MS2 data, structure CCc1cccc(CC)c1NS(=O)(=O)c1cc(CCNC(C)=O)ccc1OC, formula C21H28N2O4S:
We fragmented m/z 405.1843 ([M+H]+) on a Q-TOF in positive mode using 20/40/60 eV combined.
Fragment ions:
**high (over 30%)** 134.097 [C9H12N+] 149.121 [C10H15N+]
**mid (5 to 30%)** 119.074 [C8H9N+] 120.082 [C8H10N+] 346.149 [C19H24NO3S+] 363.175 [C19H27N2O3S+] 405.186 [C21H29N2O4S+]
**low (up to 5%)** 148.113 [C10H14N+] 164.108 [C10H14NO+] 165.114 [C10H15NO+] 212.075 [C10H14NO2S+] 282.186
CCS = 188.5
